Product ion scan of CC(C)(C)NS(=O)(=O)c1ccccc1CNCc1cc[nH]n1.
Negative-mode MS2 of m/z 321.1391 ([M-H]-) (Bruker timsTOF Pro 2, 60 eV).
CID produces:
       m/z       相対強度         帰属
--------------------------------
    63.962          6       O2S-
    77.964          2      NO2S-
    92.050          8
   118.029          6
   120.012         16  C3H6NO2S-
   132.082          2
   134.007        100    C7H4NS-
   135.036          2
   136.044          9 C4H10NO2S-
   141.001          4   C6H5O2S-
   150.001         18   C7H4NOS-
   156.012         12  C6H6NO2S-
   170.028          3  C7H8NO2S-
   185.038          5 C7H9N2O2S-
   212.074          6 C10H14NO2S-
   241.101          5 C11H17N2O2S-
CCS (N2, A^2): 180.2
